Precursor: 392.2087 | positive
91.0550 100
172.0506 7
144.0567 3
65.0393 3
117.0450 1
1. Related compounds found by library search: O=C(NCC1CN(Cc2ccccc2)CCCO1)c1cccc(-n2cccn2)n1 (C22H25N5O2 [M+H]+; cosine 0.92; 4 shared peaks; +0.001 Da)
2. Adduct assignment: [M+H]+
3. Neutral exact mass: 391.2008
4. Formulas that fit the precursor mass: C22H25N5O2 (+1.5 ppm), C18H34Cl2F3N (-1.6 ppm), C14H26F5N5O2 (+1.9 ppm), C12H32ClFN7O2P (-3.4 ppm), C19H26F5N3 (-8.3 ppm); 64 CHNOPSFCl formulas within 10 ppm
5. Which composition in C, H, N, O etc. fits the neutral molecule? C22H25N5O2
6. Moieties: amide, alcohol, tertiary amine, benzene ring, piperidine
7. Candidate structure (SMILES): O=C(NC1CCN(Cc2ccccc2)CC1CO)c1cccc(-n2cncn2)c1
8. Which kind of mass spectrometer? Bruker timsTOF Pro 2
9. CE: 60 eV
10. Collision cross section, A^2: 201.6
